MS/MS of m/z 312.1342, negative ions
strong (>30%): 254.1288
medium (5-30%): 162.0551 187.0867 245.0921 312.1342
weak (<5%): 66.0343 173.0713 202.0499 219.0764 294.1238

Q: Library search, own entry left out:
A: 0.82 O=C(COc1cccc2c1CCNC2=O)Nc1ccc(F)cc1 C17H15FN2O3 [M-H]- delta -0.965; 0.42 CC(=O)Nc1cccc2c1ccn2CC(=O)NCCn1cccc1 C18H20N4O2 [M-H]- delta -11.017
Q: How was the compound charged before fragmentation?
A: [M-H]-
Q: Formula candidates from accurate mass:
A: C12H20ClN7O (-1.0 ppm), C10H16FN9O2 (+1.2 ppm), C15H21F2N3S (-3.0 ppm), C17H19N3O3 (-3.7 ppm), C8H21FN7O3P (-4.1 ppm); 18 CHNOPSFCl formulas within 5 ppm
Q: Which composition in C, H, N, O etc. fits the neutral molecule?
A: C17H19N3O3
Q: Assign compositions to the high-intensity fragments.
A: 254.1288 C15H16N3O-; 245.0921 C13H13N2O3-; 162.0551 C9H8NO2-
Q: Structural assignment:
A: O=C(COc1ccc2c(c1)NC(=O)CC2)NCCn1cccc1
Q: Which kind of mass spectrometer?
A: Orbitrap ID-X
Q: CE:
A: NCE 20
